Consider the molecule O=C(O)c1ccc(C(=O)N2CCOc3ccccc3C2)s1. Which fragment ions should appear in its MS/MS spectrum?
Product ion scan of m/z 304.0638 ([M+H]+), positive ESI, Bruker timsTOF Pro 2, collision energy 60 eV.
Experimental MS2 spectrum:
m/z & I & ion \\
77.039 & 3 & C6H5+ \\
82.996 & 34 & C4H3S+ \\
110.006 & 3 & C5H4NS+ \\
110.990 & 100 & C5H3OS+ \\
153.996 & 2 & C6H4NO2S+ \\
154.980 & 90 & C6H3O3S+ \\
